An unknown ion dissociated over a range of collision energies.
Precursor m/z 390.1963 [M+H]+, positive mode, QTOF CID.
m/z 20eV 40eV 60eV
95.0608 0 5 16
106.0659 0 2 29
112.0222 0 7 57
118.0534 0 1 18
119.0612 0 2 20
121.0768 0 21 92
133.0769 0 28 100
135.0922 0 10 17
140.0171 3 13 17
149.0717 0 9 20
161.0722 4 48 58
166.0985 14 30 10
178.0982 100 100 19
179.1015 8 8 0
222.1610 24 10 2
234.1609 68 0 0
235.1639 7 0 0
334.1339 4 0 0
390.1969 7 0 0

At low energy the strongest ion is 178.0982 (C9H12N3O+), but at high energy 133.0769 (C8H9N2+) outgrows it.
Neutral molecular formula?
C19H27N5O2S
Inferred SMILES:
CCc1ncc(C(=O)NCC2CC(=O)N(C(C)(C)C)C2c2cnn(C)c2)s1
